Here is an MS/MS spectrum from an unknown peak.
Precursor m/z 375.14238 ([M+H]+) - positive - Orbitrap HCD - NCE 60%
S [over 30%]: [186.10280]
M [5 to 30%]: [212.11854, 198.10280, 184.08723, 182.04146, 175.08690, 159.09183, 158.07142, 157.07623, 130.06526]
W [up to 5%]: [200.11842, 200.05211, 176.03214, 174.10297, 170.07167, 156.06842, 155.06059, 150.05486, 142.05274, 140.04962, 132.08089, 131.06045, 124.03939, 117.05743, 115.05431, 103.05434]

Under [M+H]+, neutral M equals 375.14238 - 1.0073 = 374.1351 Da.
How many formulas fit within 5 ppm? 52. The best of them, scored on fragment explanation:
C17H14N10O -0.3 ppm, 98%
C19H17F3N4O -0.9 ppm, 98%
C14H15FN10O2 -3.3 ppm, 100%
C19H17F3N4O and C14H15FN10O2 tie on the fragments. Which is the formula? C19H17F3N4O (-0.9 ppm, RDBE 12).
Fragment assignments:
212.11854 C13H14N3+, loss of C6H4F3NO
198.10280 C12H12N3+, loss of C7H6F3NO
186.10280 C11H12N3+, loss of C8H6F3NO
184.08723 C11H10N3+, loss of C8H8F3NO
182.04146 C9H6F2NO+, loss of C10H12FN3
159.09183 C10H11N2+, loss of C9H7F3N2O
158.07142 C9H8N3+, loss of C10H10F3NO
157.07623 C10H9N2+, loss of C9H9F3N2O
130.06526 C9H8N+, loss of C10H10F3N3O
Parts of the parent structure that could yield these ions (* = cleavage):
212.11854 *C1CN(c2nc3c(cc2C#N)CCCC3)C1
198.10280 *CN(C*)c1nc2c(cc1C#N)CCCC2
159.09183 *c1nc2c(cc1C#N)CCCC2
157.07623 *c1nc2c(cc1C#N)CCCC2
All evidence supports C19H17F3N4O with the connectivity N#Cc1cc2c(nc1N1CC(Oc3ccnc(C(F)(F)F)c3)C1)CCCC2.
